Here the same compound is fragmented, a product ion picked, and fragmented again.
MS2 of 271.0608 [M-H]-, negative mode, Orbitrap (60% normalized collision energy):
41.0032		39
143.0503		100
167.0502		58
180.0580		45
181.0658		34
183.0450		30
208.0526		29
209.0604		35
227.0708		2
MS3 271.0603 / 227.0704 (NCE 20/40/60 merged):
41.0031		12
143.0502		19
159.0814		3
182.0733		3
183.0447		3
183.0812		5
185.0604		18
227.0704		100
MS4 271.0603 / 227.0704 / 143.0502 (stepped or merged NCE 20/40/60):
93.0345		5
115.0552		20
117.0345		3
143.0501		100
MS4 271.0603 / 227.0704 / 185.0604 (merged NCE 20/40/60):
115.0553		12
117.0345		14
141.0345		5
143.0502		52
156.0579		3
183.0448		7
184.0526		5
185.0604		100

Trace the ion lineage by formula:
C15H11O5-, minus CO2 gives C14H11O3-, minus C2H2O gives C12H9O2-
Q: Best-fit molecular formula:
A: C15H12O5
Q: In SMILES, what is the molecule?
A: O=C1OC(c2ccc(O)cc2)Cc2cc(O)cc(O)c21
Q: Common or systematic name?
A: (3R)-6,8-dihydroxy-3-(4-hydroxyphenyl)-3,4-dihydroisochromen-1-one
Q: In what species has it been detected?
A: Hydrangea macrophylla, Hydrangea serrata
